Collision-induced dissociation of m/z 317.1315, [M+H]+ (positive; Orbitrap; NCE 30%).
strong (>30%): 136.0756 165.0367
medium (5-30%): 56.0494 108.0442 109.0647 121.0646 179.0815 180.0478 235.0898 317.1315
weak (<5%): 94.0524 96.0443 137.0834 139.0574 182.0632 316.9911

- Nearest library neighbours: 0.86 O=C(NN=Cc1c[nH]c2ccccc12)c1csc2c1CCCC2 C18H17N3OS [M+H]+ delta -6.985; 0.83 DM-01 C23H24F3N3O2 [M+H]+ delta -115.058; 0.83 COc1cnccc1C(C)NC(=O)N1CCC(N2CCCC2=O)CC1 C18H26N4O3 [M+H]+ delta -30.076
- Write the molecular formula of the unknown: C17H20N2O2S
- Molecular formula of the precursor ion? C17H21N2O2S+
- Which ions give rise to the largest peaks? 235.0898 C12H15N2OS+, 180.0478 C9H10NOS+, 179.0815 C9H11N2O2+, 165.0367 C9H9OS+, 136.0756 C8H10NO+, 121.0646 C8H9O+, 108.0442 C6H6NO+, 56.0494 C3H6N+
- 2D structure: CCC(=NNC(=O)c1csc2c1CCCC2)c1ccc(C)o1
